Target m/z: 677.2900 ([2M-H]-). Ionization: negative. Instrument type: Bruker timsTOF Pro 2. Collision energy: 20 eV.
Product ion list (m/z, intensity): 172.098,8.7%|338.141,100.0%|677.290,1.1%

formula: C17H22FNO5
smiles: COc1ccc(CC(=O)N(CCC(=O)O)C2CCOCC2)cc1F
